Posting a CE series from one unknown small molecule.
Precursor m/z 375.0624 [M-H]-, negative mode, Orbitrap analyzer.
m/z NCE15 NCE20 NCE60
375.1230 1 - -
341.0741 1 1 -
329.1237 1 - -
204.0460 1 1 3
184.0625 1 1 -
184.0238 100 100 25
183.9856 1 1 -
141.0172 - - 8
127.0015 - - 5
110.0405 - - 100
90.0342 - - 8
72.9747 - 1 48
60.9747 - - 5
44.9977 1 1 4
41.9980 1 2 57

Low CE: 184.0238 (C8H7FNOS-) most intense. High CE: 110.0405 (C6H5FN-) most intense.
Fragments	184.0238 C8H7FNOS-; 110.0405 C6H5FN-; 72.9747 C2HOS-; 41.9980 CNO-
Formula	C18H14F2N2O3S
Smiles	O=C(CSC1CC(=O)N(c2ccc(F)cc2)C1=O)Nc1cccc(F)c1
